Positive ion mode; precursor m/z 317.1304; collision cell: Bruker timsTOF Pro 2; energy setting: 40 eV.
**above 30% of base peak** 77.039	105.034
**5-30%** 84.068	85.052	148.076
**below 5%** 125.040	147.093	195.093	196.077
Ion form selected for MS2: [M+H]+. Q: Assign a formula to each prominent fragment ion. 148.076 C9H10NO+; 105.034 C7H5O+; 77.039 C6H5+. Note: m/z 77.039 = C6H5+. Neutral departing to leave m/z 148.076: C8H8FNO2. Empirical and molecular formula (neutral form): C17H17FN2O3. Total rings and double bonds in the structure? 10. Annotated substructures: amide, benzene ring, aryl fluoride. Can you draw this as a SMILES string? O=C(COc1ccccc1F)NCCNC(=O)c1ccccc1.
